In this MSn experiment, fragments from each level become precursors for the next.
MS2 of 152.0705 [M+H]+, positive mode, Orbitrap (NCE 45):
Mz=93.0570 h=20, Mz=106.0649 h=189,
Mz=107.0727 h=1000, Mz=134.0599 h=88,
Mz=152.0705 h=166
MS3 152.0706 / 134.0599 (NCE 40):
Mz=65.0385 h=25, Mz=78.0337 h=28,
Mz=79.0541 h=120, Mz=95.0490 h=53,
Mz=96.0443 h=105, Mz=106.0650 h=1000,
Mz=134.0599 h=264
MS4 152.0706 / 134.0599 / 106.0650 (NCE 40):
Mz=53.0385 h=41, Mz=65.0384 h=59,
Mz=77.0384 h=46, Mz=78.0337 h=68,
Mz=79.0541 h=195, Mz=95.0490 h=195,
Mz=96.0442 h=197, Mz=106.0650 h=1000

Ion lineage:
C8H10NO2+, minus H2O gives C8H8NO+, minus CO gives C7H8N+
Question: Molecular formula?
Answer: C8H9NO2
Question: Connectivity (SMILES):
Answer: Cc1ncccc1CC(=O)O
